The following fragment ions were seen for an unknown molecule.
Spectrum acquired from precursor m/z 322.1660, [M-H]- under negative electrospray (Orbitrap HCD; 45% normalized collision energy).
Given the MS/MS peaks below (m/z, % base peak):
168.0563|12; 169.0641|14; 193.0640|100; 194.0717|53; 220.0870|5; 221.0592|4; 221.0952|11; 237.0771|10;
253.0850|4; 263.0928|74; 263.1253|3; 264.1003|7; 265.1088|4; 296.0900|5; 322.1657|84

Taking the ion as [M-H]-, the neutral mass is 322.1660 + 1.0073 = 323.1733 Da.
Mass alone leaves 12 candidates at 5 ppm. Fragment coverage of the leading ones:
C13H21F4N5 -0.1 ppm, 72%
C10H25N7O3S -2.1 ppm, 86%
C18H29NS2 -2.7 ppm, 31%
C10H22F5N5O -3.6 ppm, 58%
C18H21N5O -4.1 ppm, 96%
Highest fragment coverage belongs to C18H21N5O, which deviates by -4.1 ppm and has RDBE 11.
Assign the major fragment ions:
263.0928 C15H11N4O-, loss of C3H9N
194.0717 C12H8N3-, loss of C6H12N2O
193.0640 C12H7N3-, loss of C6H13N2O
169.0641 C10H7N3-, loss of C8H13N2O
168.0563 C10H6N3-, loss of C8H14N2O
Give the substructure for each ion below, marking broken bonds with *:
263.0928 *C(C)NC(=O)c1cccc2[nH]c(-c3ccncc3)nc12
194.0717 *c1cccc2[nH]c(-c3ccncc3)nc12
193.0640 *c1cccc2[nH]c(-c3ccncc3)nc12
Verdict: CC(CN(C)C)NC(=O)c1cccc2[nH]c(-c3ccncc3)nc12 (formula C18H21N5O).
